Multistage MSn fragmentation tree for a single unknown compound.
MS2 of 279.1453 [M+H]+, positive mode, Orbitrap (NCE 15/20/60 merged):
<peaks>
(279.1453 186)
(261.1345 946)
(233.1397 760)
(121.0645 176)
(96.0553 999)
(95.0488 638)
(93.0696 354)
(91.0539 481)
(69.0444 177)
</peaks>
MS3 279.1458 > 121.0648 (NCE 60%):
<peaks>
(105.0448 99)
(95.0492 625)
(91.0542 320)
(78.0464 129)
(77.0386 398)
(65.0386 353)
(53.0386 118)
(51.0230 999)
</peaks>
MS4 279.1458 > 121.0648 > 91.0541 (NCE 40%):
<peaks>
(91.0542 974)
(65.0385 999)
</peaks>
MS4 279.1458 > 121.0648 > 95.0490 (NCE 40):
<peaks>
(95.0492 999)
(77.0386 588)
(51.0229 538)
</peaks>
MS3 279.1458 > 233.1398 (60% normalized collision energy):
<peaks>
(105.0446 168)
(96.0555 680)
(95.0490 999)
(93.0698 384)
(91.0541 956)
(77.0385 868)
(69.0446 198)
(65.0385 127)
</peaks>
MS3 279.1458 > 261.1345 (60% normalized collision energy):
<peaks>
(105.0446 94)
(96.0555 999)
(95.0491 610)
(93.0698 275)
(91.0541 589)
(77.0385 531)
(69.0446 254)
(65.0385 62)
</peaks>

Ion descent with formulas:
C13H19N4O3+ -(C5H10N4O2)-> C8H9O+ -(CH2O)-> C7H7+
C13H19N4O3+ -(C5H10N4O2)-> C8H9O+ -(C2H2)-> C6H7O+
C13H19N4O3+ -(CH2O2)-> C12H17N4O+
C13H19N4O3+ -(H2O)-> C13H17N4O2+
Q: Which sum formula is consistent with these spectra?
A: C13H18N4O3
Q: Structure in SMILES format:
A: Cn1ncc(CNC(=O)C2(C(=O)O)CC3(CCC3)C2)n1
